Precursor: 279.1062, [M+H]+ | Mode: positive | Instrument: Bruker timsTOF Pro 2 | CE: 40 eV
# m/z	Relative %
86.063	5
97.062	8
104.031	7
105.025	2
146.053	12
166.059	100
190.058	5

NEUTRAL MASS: 278.0991
PRECURSOR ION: C10H14F3N4O2+
FRAGMENTS: 190.058 C7H7F3N3+, 166.059 C5H7F3N3+, 146.053 C5H6F2N3+
FORMULA: C10H13F3N4O2
RDBE: 5
GROUPS: amide; pyrazole; trifluoromethyl
SMILES: CC(=O)NC(C)C(=O)Nc1cc(C(F)(F)F)n(C)n1
